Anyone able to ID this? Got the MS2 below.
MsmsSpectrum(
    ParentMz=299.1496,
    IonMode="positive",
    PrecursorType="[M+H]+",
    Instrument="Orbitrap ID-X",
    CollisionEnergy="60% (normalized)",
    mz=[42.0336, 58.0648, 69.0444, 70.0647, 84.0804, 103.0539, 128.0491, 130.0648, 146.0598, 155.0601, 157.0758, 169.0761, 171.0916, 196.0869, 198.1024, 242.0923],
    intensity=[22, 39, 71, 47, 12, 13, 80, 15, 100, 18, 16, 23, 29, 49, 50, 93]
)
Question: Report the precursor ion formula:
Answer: C16H19N4O2+
Question: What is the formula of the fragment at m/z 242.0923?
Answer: C13H12N3O2+
Question: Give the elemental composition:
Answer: C16H18N4O2
Question: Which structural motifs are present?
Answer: carboxylic acid; tertiary amine; benzene ring; piperazine; pyrimidine
Question: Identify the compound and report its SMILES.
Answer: CN1CCN(c2nc(C(=O)O)cc(-c3ccccc3)n2)CC1
